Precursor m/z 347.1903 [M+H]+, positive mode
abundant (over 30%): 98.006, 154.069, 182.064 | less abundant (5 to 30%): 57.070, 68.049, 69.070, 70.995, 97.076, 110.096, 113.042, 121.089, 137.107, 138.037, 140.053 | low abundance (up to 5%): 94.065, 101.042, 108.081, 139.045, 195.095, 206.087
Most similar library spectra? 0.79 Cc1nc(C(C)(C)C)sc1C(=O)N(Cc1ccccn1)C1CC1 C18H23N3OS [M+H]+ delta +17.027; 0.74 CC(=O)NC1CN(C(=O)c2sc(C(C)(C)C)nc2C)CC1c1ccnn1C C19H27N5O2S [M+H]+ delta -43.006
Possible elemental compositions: C18H26N4OS (+0.8 ppm), C14H29ClF2N2O3 (-1.3 ppm), C13H21F3N8 (-3.2 ppm), C17H31ClN2OS (-4.4 ppm); 21 CHNOPSFCl formulas within 5 ppm
What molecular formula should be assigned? C18H26N4OS
Annotated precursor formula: C18H27N4OS+
Write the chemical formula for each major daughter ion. 182.064 C9H12NOS+, 154.069 C8H12NS+, 137.107 C8H13N2+, 98.006 C4H4NS+, 57.070 C4H9+
Which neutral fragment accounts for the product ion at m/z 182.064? C9H15N3
SMILES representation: Cc1nc(C(C)(C)C)sc1C(=O)N(C)Cc1cnc(C(C)C)nc1
Instrument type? Orbitrap ID-X
CE: NCE 60%
